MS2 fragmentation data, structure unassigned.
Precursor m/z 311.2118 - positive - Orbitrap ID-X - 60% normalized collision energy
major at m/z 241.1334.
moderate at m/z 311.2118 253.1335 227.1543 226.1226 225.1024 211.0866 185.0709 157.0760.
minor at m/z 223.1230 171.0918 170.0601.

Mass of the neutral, [M+H]+ basis: 311.2118 - 1.0073 = 310.2045 Da
We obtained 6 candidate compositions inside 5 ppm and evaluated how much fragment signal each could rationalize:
C20H26N2O 0.0 ppm, 100%
C12H28ClFN6 -0.9 ppm, 83%
C10H24F2N8O +1.3 ppm, 94%
C12H30N4O3S +2.1 ppm, 56%
Fragment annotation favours C20H26N2O, with a 0.0 ppm error and RDBE of 9.
So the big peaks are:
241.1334 C15H17N2O+, loss of C5H10
227.1543 C15H19N2+, loss of C5H8O
226.1226 C15H16NO+, loss of C5H11N
211.0866 C13H11N2O+, loss of C7H16
185.0709 C11H9N2O+, loss of C9H18
Assign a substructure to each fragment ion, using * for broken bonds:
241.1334 *Nc1c2c(nc3ccccc13)CC(C)(C)CC2=O
227.1543 *Cc1nc2ccccc2c(NCCCCC)c1*
226.1226 *c1c2c(nc3ccccc13)CC(C)(C)CC2=O
Structure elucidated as CCCCCNc1c2c(nc3ccccc13)CC(C)(C)CC2=O; its formula is C20H26N2O.
Isomeric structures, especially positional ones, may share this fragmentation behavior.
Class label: Organoheterocyclic compounds > Quinolines and derivatives > Benzoquinolines
